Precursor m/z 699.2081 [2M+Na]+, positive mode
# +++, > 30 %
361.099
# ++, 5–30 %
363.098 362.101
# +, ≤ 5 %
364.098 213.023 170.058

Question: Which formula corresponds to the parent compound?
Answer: C19H18N2O2S
Question: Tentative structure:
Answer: Cc1ccc(-c2csc(=O)n2CC(=O)N(C)c2ccccc2)cc1
Question: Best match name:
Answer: N-methyl-2-[4-(4-methylphenyl)-2-oxo-2,3-dihydro-1,3-thiazol-3-yl]-N-phenylacetamide
Question: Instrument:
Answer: Bruker timsTOF Pro 2
Question: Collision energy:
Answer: stepped 20/40/60 eV
Question: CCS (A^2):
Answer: 257.7
